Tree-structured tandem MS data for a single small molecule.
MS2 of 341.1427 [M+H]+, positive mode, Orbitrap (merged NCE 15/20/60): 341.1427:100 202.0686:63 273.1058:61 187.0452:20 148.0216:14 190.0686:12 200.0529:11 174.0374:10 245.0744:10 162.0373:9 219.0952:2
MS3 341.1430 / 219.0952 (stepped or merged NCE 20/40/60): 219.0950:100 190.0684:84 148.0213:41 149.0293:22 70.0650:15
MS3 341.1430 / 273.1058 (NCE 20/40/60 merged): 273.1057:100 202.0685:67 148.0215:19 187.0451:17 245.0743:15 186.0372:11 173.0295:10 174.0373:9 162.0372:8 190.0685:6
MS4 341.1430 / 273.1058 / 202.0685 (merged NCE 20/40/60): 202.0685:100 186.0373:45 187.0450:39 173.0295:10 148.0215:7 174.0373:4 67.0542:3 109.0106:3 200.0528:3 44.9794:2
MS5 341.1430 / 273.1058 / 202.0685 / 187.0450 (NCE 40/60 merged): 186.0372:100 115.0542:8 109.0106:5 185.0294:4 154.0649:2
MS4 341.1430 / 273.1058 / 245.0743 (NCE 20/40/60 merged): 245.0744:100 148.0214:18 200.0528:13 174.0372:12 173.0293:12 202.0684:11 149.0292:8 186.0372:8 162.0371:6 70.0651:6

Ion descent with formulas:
C18H21N4OS+, minus C6H6N2O gives C12H15N2S+
C18H21N4OS+, minus C3H4N2 gives C15H17N2OS+, minus C3H5NO gives C12H12NS+, minus CH3 gives C11H9NS+
C18H21N4OS+, minus C3H4N2 gives C15H17N2OS+, minus C2H4 gives C13H13N2OS+
1. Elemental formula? C18H20N4OS
2. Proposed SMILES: O=C(CCn1ccnc1)N1CCCC(c2nc3ccccc3s2)C1
